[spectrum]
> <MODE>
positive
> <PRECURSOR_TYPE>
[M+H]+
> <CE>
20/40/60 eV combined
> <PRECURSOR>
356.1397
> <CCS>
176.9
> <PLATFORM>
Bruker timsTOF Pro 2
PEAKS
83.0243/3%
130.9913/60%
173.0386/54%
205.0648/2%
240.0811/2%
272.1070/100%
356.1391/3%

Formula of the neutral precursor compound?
C14H21N5O4S
Inferred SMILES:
COC1CC(c2nc(C)no2)N(S(=O)(=O)c2cnn(C(C)C)c2)C1
